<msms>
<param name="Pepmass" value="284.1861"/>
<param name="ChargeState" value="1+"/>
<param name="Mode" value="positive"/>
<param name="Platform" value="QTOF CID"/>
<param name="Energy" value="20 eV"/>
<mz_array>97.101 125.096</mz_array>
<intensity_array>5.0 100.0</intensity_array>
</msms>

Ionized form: [M+H]+
Assigned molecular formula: C15H25NO4
Interpreted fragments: 125.096 C8H13O+; 97.101 C7H13+
Lost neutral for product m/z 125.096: C7H13NO3
From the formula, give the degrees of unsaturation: 4
SMILES: COC(=O)C1(NC(=O)C2C(C)(C)C2(C)C)CCOCC1
